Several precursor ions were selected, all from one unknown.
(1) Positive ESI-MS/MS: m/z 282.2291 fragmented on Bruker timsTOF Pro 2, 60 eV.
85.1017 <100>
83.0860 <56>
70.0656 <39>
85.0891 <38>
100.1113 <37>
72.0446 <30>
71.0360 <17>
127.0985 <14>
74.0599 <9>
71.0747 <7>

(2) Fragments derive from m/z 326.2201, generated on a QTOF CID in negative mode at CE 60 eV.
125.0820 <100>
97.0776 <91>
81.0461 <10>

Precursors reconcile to 281.2218 from 282.2291 as [M+H]+; 281.2219 from 326.2201 as [M+HCOO]-.
Formula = C14H27N5O
Fragments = from the [M+H]+ precursor, 100.1113 C6H14N+, 85.1017 C6H13+, 85.0891 C5H11N+, 83.0860 C6H11+, 70.0656 C4H8N+
Smiles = CC(C(=O)NC(C)C(C)(C)C)n1nnnc1C(C)(C)C
